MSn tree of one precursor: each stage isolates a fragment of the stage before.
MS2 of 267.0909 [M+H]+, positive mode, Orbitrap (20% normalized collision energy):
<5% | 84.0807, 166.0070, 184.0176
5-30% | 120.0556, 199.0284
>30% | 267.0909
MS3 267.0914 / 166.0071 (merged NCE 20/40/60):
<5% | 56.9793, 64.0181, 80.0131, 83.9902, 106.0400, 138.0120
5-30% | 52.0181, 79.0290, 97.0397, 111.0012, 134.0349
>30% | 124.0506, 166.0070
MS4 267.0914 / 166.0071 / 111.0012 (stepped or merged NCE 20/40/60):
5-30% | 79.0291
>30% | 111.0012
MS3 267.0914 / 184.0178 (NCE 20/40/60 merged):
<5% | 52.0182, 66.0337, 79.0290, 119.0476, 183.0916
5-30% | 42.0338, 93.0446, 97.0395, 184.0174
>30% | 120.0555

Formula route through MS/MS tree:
C11H15N4O2S+, minus C5H11NO gives C6H4N3OS+, minus C2HNO gives C4H3N2S+
C11H15N4O2S+, minus C5H9N gives C6H6N3O2S+
Formula	C11H14N4O2S
Smiles	C1(CC)CC1NS(=O)(=O)c1cnc2cccnn12
